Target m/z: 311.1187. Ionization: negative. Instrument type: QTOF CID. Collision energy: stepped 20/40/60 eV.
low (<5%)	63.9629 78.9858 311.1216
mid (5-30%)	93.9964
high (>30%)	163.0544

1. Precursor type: [M-H]-
2. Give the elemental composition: C13H20N4O3S
3. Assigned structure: c1ccncc1C(C)NC(=O)N1CCN(S(C)(=O)=O)CC1
